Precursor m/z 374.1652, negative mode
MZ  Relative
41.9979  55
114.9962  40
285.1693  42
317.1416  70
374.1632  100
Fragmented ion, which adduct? [M-H]-
Formulas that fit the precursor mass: C18H25N5O2S (-1.1 ppm), C18H22F5N3 (-2.4 ppm), C11H28ClFN7O2P (+2.7 ppm); 35 CHNOPSFCl formulas within 5 ppm
Candidate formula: C18H25N5O2S
Which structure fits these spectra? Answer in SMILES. CCn1c(SCC(N)=O)nnc1C(NC(=O)c1cccc(C)c1)C(C)C
Instrument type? Orbitrap ID-X
Energy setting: 20% (normalized)
